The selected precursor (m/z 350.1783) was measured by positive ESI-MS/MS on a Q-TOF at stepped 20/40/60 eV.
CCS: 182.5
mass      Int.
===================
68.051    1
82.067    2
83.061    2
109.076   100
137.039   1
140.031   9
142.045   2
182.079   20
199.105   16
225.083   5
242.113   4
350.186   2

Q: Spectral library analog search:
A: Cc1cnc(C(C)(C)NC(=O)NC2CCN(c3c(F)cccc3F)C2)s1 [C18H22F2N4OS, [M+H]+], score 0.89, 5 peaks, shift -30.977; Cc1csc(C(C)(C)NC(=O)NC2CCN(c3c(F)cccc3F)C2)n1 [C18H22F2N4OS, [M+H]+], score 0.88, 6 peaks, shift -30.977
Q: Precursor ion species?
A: [M+H]+
Q: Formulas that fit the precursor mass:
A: C19H27NO3S (-0.4 ppm), C17H21F2N5O (-1.1 ppm), C13H28N5O2PS (+2.6 ppm), C17H26F3NOS (+6.6 ppm), C11H23F4N5O3 (-7.7 ppm); 41 CHNOPSFCl formulas within 10 ppm
Q: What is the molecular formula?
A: C17H21F2N5O
Q: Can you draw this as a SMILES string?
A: CC(NC(=O)NC1CCN(c2ccc(F)cc2F)C1)c1cnn(C)c1
